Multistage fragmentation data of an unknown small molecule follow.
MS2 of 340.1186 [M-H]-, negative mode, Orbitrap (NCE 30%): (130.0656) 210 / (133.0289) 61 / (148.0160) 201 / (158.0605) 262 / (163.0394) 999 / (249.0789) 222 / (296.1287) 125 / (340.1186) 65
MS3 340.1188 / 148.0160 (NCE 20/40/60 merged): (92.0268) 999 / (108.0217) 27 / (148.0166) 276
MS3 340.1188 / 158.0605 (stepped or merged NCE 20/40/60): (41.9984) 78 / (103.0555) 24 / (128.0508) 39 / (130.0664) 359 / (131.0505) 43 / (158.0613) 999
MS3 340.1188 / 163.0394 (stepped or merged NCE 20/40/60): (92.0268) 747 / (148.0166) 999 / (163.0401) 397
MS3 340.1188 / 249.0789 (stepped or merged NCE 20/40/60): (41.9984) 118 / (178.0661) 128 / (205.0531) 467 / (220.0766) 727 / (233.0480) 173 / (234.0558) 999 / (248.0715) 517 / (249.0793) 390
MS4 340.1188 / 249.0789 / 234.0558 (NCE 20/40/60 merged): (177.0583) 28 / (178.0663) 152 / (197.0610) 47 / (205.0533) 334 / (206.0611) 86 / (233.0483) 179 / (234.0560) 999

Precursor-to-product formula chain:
C19H18NO5-, minus C11H14NO2 gives C8H4O3-
C19H18NO5-, minus C9H10O4 gives C10H8NO-
C19H18NO5-, minus C10H11NO2 gives C9H7O3-
C19H18NO5-, minus C3H7O3 gives C16H11NO2-, minus CH3 gives C15H8NO2-
- what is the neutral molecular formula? C19H19NO5
- Which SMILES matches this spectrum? COc1ccc(OC)c(C(=O)N2CCc3c(cccc3C(=O)O)C2)c1
